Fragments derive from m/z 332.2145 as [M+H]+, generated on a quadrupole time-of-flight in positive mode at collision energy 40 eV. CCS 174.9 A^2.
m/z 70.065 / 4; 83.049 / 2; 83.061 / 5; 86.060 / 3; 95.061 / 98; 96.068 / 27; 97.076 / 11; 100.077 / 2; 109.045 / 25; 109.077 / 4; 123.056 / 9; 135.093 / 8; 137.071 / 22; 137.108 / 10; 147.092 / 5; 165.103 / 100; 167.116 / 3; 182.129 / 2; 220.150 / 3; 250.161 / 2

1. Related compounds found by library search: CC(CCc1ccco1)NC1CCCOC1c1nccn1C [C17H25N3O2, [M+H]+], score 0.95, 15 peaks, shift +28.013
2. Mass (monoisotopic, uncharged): 331.2060
3. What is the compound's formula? C19H26FN3O
4. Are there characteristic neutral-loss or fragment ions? 109.045 = fluorobenzyl
5. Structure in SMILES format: CC(CCc1ccccc1F)NC1CCCOC1c1nccn1C
